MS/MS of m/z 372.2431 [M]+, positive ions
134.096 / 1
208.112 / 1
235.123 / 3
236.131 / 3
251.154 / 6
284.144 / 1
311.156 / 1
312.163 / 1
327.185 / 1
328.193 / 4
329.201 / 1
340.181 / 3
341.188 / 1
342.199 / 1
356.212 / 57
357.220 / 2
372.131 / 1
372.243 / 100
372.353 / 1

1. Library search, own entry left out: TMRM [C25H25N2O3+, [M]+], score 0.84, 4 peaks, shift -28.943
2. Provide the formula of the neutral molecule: C25H30N3+
3. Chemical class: Diphenylmethanes
4. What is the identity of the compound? Gentian violet cation
5. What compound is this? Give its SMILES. c1(N(C)C)ccc(C(=C2C=CC(=[N+](C)C)C=C2)c2ccc(N(C)C)cc2)cc1
6. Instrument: Orbitrap ID-X
7. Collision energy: stepped or merged NCE 20/60/75
